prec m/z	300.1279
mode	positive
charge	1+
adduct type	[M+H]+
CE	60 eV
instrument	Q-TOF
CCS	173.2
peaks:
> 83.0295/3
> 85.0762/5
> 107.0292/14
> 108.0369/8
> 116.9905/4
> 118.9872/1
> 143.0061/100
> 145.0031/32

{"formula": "C14H19ClFN3O", "smiles": "NCCC(=O)N1CCN(Cc2c(F)cccc2Cl)CC1"}
